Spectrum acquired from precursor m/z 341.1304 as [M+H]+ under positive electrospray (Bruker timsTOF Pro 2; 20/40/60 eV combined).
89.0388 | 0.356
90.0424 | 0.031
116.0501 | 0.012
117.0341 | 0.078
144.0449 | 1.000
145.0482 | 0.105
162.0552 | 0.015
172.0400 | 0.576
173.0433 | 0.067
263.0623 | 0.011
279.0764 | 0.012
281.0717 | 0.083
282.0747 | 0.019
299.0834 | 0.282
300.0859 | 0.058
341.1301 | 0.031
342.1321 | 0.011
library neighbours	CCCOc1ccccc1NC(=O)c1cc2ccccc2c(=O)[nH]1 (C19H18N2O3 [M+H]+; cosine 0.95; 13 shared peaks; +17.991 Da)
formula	C19H17FN2O3
precursor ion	C19H18FN2O3+
fragments	299.0834 C16H12FN2O3+, 281.0717 C16H10FN2O2+, 144.0449 C9H6NO+
neutral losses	C3H6 (propene) to 299.0834
rdbe	12
smiles	CC(C)Oc1ccc(F)cc1NC(=O)c1cc2ccccc2c(=O)[nH]1
